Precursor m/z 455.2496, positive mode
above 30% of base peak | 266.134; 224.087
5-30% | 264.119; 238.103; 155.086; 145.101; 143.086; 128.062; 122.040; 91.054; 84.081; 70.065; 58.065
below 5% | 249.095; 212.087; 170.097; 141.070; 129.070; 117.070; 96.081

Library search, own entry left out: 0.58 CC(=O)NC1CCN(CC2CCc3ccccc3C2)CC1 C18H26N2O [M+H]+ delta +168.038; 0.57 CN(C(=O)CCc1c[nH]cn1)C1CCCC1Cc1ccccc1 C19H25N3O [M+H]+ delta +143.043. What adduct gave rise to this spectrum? [M+H]+. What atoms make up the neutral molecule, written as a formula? C30H31FN2O. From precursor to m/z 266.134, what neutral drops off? C12H15NO. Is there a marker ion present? 91.054 = benzyl/tropylium, 84.081 = tetrahydropyridinium (piperidine type). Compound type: Organoheterocyclic compounds > Pyrroles > Substituted pyrroles. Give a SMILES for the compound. Fc1ccc(-n2cc(CCCCN3CCC4(CC3)OCc3ccccc34)c3ccccc32)cc1. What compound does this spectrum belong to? Siramesine. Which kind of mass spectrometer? Orbitrap ID-X. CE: NCE 60.
